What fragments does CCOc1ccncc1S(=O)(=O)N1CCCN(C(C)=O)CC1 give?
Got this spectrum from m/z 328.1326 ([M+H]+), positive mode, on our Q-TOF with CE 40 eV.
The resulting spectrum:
(96.045,0.09)[C5H6NO+]  (99.092,0.17)[C5H11N2+]  (101.108,0.65)[C5H13N2+]  (157.991,0.26)[C5H4NO3S+]  (187.018,0.14)  (201.033,0.54)[C7H9N2O3S+]  (215.049,0.19)[C8H11N2O3S+]  (258.091,1.00)[C10H16N3O3S+]
